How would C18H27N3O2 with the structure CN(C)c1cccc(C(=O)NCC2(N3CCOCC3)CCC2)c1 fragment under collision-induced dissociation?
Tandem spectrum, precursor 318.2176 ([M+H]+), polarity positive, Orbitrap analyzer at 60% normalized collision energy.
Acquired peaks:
mz,intensity,formula
42.0337,6,C2H4N+
67.0538,2,C5H7+
69.0695,15,C5H9+
79.0538,7,C6H7+
84.0804,4,C5H10N+
88.0753,7,C4H10NO+
91.0538,3,C7H7+
93.0696,2,C7H9+
105.0569,3,C7H7N+
110.0958,3,C7H12N+
120.0804,77,C8H10N+
126.0909,10,C7H12NO+
138.0910,36,C8H12NO+
148.0753,100,C9H10NO+
154.1223,4,C9H16NO+
